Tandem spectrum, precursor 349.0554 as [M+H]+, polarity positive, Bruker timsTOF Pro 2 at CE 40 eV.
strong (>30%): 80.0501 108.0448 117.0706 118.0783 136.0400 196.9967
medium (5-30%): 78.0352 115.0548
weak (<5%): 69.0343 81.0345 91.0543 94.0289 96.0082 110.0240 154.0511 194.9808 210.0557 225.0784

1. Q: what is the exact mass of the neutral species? 348.0473
2. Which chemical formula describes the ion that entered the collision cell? C16H18BrN2O2+
3. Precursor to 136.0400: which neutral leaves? C9H12BrN
4. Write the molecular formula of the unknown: C16H17BrN2O2
5. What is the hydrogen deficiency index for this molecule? 9
6. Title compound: N-[2-(3-bromo-2-methylphenyl)ethyl]-5-cyclopropyl-1,3-oxazole-4-carboxamide
7. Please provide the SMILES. Cc1c(Br)cccc1CCNC(=O)c1ncoc1C1CC1
